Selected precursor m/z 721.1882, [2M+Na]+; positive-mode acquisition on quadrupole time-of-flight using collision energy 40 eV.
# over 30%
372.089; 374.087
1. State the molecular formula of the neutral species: C17H17ClFN3O2
2. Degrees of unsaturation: 10
